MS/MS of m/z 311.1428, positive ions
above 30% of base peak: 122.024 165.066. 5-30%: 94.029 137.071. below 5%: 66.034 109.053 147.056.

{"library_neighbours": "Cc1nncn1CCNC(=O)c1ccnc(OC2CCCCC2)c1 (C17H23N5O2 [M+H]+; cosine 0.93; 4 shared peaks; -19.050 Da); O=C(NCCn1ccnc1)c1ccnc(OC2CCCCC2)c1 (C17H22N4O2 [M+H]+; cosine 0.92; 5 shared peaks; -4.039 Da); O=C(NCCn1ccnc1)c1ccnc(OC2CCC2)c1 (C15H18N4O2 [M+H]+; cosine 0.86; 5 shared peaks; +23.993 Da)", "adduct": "[M+H]+", "candidate_formulas": "C15H19F5O (-0.3 ppm), C15H22N2O3S (+1.3 ppm), C14H27ClO3S (-4.6 ppm); 38 CHNOPSFCl formulas within 10 ppm", "formula": "C15H22N2O3S", "fragments": "165.066 C8H9N2O2+; 137.071 C7H9N2O+; 122.024 C6H4NO2+; 109.053 C6H7NO+; 94.029 C5H4NO+", "smiles": "CS(=O)CCNC(=O)c1ccnc(OC2CCCCC2)c1", "name": "2-(cyclohexyloxy)-N-(2-methanesulfinylethyl)pyridine-4-carboxamide", "instrument": "Bruker timsTOF Pro 2", "collision_energy": "40 eV", "ccs": "175.3"}
